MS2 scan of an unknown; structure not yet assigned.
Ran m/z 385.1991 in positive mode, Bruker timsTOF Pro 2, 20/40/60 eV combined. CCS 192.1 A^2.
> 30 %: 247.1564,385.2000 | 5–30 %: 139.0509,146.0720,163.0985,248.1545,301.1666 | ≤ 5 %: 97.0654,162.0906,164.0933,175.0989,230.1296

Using [M+H]+, the arithmetic 385.1991 - 1.0073 gives 384.1918 Da for M.
Within 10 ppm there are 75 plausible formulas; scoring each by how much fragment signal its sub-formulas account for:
C16H25FN6O4 -0.8 ppm, 100%
C19H24N6O3 +2.2 ppm, 100%
C19H32N2O2S2 +3.4 ppm, 100%
C14H25ClN10O +4.4 ppm, 100%
C13H25N10O2P +4.9 ppm, 100%
Parsimony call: C19H24N6O3 (+2.2 ppm, RDBE 11) beats C16H25FN6O4, which covers the fragments equally but needs more heteroatom kinds.
Here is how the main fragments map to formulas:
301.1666 C16H21N4O2+, loss of C3H4N2O
247.1564 C13H19N4O+, loss of C6H6N2O2
230.1296 C13H16N3O+, loss of C6H9N3O2
163.0985 C8H11N4+, loss of C11H14N2O3
146.0720 C8H8N3+, loss of C11H17N3O3
139.0509 C6H7N2O2+, loss of C13H18N4O
Which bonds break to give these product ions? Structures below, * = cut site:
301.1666 *CCC(=O)Nc1ncnc2c1c(C)c(C)n2CC1CCCO1
247.1564 *Nc1ncnc2c1c(C)c(C)n2CC1CCCO1
230.1296 *c1ncnc2c1c(C)c(C)n2CC1CCCO1
163.0985 *Nc1ncnc2c1c(C)c(C)n2*
The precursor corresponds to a C19H24N6O3 species with structure c1(CCC(=O)Nc2ncnc3c2c(C)c(C)n3CC2CCCO2)nc(C)no1.
